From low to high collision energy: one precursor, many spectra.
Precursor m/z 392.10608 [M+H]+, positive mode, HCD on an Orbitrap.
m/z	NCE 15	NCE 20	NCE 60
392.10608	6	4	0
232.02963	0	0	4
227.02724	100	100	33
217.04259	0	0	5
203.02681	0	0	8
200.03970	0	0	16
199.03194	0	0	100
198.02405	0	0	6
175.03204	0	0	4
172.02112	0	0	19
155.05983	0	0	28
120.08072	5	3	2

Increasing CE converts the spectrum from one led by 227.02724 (C12H7N2OS+) to one led by 199.03194 (C11H7N2S+).
What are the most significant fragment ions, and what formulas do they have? 227.02724 C12H7N2OS+, 200.03970 C11H8N2S+, 199.03194 C11H7N2S+
Molecular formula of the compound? C21H17N3O3S
Chemotaxonomic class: Organic acids and derivatives > Carboxylic acids and derivatives > Amino acids, peptides, and analogues
Structure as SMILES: O=C(NC(Cc1ccccc1)C(=O)O)c1ccc2nc(-n3cccc3)sc2c1
